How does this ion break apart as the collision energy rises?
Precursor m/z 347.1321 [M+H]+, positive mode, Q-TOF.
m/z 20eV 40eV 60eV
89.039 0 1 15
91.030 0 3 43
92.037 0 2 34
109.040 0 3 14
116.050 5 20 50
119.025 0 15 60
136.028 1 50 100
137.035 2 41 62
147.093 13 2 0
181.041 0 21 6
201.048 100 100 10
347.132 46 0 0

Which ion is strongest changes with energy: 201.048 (C8H7F2N2O2+) at the low end, 136.028 (C6H4N2O2+) at the high end.
{"fragments": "201.048 C8H7F2N2O2+, 181.041 C8H6FN2O2+, 137.035 C6H5N2O2+, 136.028 C6H4N2O2+, 109.040 C5H5N2O+, 92.037 C5H4N2+", "formula": "C17H16F2N4O2", "smiles": "CN(Cc1cccc(C#N)c1)C(=O)Nc1cccnc1OCC(F)F"}
